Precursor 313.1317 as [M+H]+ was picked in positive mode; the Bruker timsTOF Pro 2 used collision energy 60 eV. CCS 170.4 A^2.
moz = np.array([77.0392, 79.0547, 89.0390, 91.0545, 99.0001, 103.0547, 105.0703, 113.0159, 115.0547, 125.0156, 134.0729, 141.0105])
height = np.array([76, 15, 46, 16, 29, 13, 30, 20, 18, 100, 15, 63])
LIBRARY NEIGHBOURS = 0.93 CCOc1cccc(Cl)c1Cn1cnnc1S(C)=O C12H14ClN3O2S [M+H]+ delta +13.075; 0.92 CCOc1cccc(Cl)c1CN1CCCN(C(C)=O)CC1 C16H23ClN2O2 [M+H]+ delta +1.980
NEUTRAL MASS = 312.1241
CANDIDATE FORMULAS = C15H21ClN2O3 (+1.1 ppm), C14H21N2O4P (+1.7 ppm), C8H18ClFN8O2 (+6.1 ppm); 42 CHNOPSFCl formulas within 10 ppm
FORMULA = C15H21ClN2O3
PRECURSOR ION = C15H22ClN2O3+
GROUPS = amide; tertiary amine; benzene ring; morpholine; aryl chloride
SMILES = CCOc1cccc(Cl)c1CN1CCOC(C(=O)NC)C1
